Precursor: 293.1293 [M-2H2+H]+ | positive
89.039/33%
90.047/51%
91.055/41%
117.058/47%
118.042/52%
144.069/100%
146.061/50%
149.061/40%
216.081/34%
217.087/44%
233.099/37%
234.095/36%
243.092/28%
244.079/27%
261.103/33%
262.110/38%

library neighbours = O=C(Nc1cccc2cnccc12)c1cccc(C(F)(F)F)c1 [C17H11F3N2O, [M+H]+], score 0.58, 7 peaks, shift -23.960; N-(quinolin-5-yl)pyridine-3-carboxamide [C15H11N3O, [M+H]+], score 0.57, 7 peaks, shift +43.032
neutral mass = 296.1525
formula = C18H20N2O2
smiles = Cc1nc(O)ccc1C(=O)N1CCCc2ccccc2CC1
name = 5-(1,2,3,4,5,6-hexahydro-3-benzazocine-3-carbonyl)-6-methylpyridin-2-ol
instrument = Bruker timsTOF Pro 2
collision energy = 40 eV
ccs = 178.9
